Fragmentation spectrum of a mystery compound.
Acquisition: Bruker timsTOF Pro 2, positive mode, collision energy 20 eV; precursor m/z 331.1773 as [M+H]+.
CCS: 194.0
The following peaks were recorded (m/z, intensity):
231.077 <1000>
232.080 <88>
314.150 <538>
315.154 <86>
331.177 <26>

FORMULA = C17H22N4O3
SMILES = CCc1nc(COc2ccc(C(=O)NCC(N)C3CC3)cc2)no1
